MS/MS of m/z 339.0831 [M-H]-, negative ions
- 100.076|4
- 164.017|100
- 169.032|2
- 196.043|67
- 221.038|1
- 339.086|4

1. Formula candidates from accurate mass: C18H16F4S (-1.5 ppm), C15H20N2O3S2 (-3.4 ppm), C11H16N8OS2 (+4.5 ppm); 50 CHNOPSFCl formulas within 5 ppm
2. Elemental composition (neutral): C15H20N2O3S2
3. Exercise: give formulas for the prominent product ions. 196.043 C9H10NO2S-; 164.017 C8H6NOS-; 100.076 C5H10NO-
4. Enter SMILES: COC(=O)c1c(NC(=S)NC(=O)C(C)(C)C)sc2c1CCC2
5. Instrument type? Orbitrap ID-X
6. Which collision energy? NCE 20
